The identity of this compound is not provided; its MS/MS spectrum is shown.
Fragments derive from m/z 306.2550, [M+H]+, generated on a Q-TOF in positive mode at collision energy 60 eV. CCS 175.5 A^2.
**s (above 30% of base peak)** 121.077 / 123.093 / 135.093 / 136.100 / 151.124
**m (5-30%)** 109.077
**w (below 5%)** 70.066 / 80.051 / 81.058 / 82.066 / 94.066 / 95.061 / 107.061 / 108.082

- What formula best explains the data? C18H31N3O
- Suggested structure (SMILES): CCc1nn(C)c(CC)c1CN1CC(C)(C)C1C1CCCO1
